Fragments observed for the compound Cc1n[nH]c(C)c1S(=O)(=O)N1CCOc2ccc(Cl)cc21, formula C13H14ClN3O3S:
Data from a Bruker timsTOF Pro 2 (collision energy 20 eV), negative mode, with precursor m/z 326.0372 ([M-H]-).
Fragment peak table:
m/z	Intensität
94.0544	7
110.0486	3
158.0156	100
326.0376	86
Ion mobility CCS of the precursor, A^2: 165.2
